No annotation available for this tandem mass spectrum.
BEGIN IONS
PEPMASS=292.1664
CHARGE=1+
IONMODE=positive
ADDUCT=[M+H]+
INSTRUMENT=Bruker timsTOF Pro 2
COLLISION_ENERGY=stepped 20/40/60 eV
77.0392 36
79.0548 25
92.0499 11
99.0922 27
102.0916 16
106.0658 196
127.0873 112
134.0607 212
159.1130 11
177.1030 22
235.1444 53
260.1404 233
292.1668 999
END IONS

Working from [M+H]+: M = 292.1664 - 1.0073 = 291.1591 Da.
Filtering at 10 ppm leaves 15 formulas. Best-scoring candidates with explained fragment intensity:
C8H21N9OS +0.5 ppm, 69%
C15H21N3O3 +2.9 ppm, 100%
C9H22N7O2P +6.4 ppm, 78%
C8H18FN9O2 +8.2 ppm, 53%
best_formula=C15H21N3O3 ppm_error=+2.9 rdbe=7
Annotated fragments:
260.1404 C14H18N3O2+, loss of methanol (CH4O)
235.1444 C13H19N2O2+, loss of C2H3NO
134.0607 C8H8NO+, loss of C7H14N2O2
127.0873 C6H11N2O+, loss of C9H11NO2
106.0658 C7H8N+, loss of C8H14N2O3
Fragment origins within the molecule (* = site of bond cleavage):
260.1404 *CCN1CCN(C(=O)Cc2ccc(C)nc2)CC1=O
134.0607 *C(=O)Cc1ccc(C)nc1
127.0873 *CCN1CCN(*)CC1=O
106.0658 *Cc1ccc(C)nc1
Match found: C15H21N3O3 / COCCN1CCN(C(=O)Cc2ccc(C)nc2)CC1=O
